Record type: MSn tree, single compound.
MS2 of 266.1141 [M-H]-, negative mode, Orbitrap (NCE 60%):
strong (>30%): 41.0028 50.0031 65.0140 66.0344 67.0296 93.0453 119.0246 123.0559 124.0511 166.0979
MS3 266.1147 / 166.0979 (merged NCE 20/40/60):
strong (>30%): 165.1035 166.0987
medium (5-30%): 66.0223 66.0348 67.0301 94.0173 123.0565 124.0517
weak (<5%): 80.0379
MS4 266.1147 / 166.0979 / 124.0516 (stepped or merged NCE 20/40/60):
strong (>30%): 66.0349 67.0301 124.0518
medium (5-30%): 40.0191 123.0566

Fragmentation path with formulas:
C12H16N3O4-, minus C4H4O3 gives C8H12N3O-, minus C3H6 gives C5H6N3O-
Which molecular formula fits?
C12H17N3O4
Resolved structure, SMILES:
CCCN(CC(=O)O)C(=O)c1cnc2n1CCOC2
